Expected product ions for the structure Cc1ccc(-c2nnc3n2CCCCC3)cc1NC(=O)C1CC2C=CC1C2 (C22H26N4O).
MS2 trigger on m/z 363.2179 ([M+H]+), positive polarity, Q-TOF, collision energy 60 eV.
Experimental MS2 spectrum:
tall [above 30% of base peak]:
187.088 / 242.117 / 297.172
medium [5-30%]:
133.077 / 159.090 / 171.080 / 188.106 / 200.106 / 201.115 / 213.105 / 226.135 / 227.132 / 242.153 / 243.161 / 244.155 / 255.125
